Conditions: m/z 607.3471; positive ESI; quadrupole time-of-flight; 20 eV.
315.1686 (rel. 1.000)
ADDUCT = [2M+Na]+
FORMULA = C16H24N2O3
FRAGMENTS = 315.1686 C16H24N2NaO3+
